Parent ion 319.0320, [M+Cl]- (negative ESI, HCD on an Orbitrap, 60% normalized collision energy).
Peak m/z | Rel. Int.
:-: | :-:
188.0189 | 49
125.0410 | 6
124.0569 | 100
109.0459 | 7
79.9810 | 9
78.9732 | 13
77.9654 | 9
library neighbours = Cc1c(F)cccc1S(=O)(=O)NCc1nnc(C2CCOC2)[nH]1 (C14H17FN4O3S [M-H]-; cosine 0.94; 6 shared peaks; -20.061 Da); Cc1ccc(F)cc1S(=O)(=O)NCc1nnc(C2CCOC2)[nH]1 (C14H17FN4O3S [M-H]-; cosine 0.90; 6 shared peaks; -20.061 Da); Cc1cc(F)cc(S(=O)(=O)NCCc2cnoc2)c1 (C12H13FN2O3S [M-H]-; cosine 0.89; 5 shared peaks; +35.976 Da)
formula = C12H13FN2O3S
precursor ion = C12H13ClFN2O3S-
smiles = Cc1c(F)cccc1S(=O)(=O)NCCc1cnoc1
